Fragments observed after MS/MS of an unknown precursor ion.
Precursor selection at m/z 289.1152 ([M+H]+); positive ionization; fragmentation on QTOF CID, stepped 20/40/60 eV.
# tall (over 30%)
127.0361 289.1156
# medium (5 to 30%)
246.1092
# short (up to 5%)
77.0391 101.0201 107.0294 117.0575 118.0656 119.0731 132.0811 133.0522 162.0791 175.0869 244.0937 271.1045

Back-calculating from [M+H]+, 289.1152 - 1.0073 yields a neutral mass of 288.1079 Da.
Elemental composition C16H14F2N2O (+1.7 ppm, RDBE 10), picked from 36 formulas within 10 ppm.
Assigned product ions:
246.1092 C15H14F2N+, loss of isocyanic acid (CHNO)
175.0869 C10H11N2O+, loss of C6H4F2
132.0811 C9H10N+, loss of C7H5F2NO
127.0361 C7H5F2+, loss of C9H10N2O
107.0294 C7H4F+, loss of C9H11FN2O
Substructure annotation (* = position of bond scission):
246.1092 *CCc1ccc(NCc2c(F)cccc2F)cc1*
175.0869 *CNc1ccc2c(c1)C(=O)NCC2
127.0361 *Cc1c(F)cccc1F
Confirmed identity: 7-{[(2,6-difluorophenyl)methyl]amino}-1,2,3,4-tetrahydroisoquinolin-1-one, C16H14F2N2O, Fc1cccc(F)c1CNc1ccc2c(c1)C(=O)NCC2
